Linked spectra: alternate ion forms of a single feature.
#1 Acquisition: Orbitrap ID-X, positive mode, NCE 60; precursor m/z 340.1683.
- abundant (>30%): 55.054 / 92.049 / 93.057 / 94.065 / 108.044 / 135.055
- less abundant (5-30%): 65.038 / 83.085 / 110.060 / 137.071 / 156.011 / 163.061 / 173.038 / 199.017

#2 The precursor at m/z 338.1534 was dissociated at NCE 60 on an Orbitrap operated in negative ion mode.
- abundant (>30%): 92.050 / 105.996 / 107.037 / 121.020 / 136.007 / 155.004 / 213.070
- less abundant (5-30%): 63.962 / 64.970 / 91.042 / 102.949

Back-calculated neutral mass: 339.1610 from 340.1683 as [M+H]+, 339.1607 from 338.1534 as [M-H]-.
formula: C16H25N3O3S
fragments: from the [M-H]- precursor, 213.070 C9H13N2O2S-, 155.004 C6H5NO2S-, 107.037 C6H5NO-, 105.996 C2H4NO2S-, 92.050 C6H6N-
smiles: CC(C)NS(=O)(=O)c1ccc(NC(=O)NC2CCCCC2)cc1
